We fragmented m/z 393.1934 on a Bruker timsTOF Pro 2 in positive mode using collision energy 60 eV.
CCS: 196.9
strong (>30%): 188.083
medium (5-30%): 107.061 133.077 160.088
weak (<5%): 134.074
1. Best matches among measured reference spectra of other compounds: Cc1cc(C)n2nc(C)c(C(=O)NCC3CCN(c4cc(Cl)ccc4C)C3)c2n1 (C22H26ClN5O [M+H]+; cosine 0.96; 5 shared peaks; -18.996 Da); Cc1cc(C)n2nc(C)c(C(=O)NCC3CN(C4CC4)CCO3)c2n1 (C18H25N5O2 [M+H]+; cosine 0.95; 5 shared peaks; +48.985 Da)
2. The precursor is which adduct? [M+H]+
3. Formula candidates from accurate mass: C22H24N4O3 (+3.3 ppm), C10H30FN8O3PS (-5.6 ppm), C11H26F2N6O7 (+7.7 ppm); 89 CHNOPSFCl formulas within 10 ppm
4. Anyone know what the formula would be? C22H24N4O3
5. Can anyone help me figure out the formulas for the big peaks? 188.083 C10H10N3O+; 160.088 C9H10N3+
6. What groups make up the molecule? carboxylic acid, amide, benzene ring, piperidine, pyrazole, pyrimidine
7. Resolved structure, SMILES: Cc1cc(C)n2nc(C)c(C(=O)N3CCC(C(=O)O)(c4ccccc4)CC3)c2n1
